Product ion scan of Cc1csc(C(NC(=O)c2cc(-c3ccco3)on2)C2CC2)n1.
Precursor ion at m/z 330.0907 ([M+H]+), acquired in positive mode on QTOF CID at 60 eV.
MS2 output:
**large (above 30% of base peak)** 137.0296 150.0375
**medium (5-30%)** 112.0218 113.0293 118.0651 119.0728 136.0220 139.0256 152.0530
**small (below 5%)** 72.0028 80.0498 104.0493
